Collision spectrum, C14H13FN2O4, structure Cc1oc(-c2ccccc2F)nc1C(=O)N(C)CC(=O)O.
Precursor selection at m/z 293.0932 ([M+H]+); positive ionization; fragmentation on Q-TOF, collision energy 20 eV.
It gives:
    134.0402/23
    204.0461/1000
    222.0570/219
    247.0883/93
    293.0937/118
